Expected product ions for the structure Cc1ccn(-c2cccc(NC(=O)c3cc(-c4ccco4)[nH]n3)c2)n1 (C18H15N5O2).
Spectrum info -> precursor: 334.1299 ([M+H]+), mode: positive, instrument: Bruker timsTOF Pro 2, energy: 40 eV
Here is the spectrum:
pic 161.035 / 100; pic 174.103 / 23; pic 105.034 / 10; pic 134.072 / 8; pic 106.029 / 6; pic 77.039 / 6; pic 133.040 / 4; pic 105.045 / 3
